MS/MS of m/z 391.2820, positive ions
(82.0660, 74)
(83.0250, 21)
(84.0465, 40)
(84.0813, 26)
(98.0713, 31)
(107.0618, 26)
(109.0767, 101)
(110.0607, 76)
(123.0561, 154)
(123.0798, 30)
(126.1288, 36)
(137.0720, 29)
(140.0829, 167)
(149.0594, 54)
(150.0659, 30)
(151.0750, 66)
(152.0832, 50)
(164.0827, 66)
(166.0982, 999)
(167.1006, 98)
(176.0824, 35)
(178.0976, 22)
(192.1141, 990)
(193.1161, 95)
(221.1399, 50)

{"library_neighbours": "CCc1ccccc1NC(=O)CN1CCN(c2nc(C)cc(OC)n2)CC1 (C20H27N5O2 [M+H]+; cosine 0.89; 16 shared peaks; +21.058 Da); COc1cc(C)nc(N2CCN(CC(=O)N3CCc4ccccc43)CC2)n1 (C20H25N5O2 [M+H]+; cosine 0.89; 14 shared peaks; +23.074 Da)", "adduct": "[M+H]+", "neutral_mass": "390.2743", "formula": "C20H34N6O2", "fragments": "192.1141 C10H14N3O+, 166.0982 C8H12N3O+, 164.0827 C8H10N3O+, 140.0829 C6H10N3O+, 123.0561 C6H7N2O+, 110.0607 C6H8NO+, 109.0767 C6H9N2+, 82.0660 C5H8N+", "smiles": "COc1cc(C)nc(N2CCN(CC(=O)NC3CCN(C(C)C)CC3)CC2)n1", "instrument": "Bruker timsTOF Pro 2", "collision_energy": "60 eV", "ccs": "208.6"}
